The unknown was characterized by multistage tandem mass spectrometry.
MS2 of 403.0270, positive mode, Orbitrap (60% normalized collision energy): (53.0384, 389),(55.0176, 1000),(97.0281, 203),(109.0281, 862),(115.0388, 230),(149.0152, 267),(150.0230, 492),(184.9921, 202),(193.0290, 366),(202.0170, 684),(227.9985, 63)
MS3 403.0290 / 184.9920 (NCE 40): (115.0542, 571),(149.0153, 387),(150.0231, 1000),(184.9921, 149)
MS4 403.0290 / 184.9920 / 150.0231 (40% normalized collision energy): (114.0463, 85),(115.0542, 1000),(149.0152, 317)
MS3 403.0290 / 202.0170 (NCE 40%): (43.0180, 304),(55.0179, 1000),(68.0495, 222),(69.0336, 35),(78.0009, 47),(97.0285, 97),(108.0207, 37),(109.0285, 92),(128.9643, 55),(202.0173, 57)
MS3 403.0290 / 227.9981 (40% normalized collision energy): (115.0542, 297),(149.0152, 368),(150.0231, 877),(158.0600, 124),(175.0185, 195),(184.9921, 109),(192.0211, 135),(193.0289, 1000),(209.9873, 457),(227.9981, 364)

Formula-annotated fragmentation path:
C16H17Cl2N2O4S+, minus C7H10N2O4S gives C9H7Cl2+, minus Cl gives C9H7Cl+
C16H17Cl2N2O4S+, minus C9H9Cl2N gives C7H8NO4S+
C16H17Cl2N2O4S+, minus C6H9NO3S gives C10H8Cl2NO+
Adduct	[M+H]+
Formula	C16H16Cl2N2O4S
Smiles	CNS(=O)(=O)c1cc(C(=O)N2CCc3c(Cl)cc(Cl)cc3C2)c(C)o1
